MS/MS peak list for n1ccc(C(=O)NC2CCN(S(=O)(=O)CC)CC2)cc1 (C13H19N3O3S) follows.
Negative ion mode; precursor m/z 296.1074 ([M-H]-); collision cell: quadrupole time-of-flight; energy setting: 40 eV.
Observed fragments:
**faint** 125.0717
**moderate** 63.9623 93.0016 108.0123 120.0454 175.0867
**intense** 78.0355 204.1136
Collision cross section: 170.1
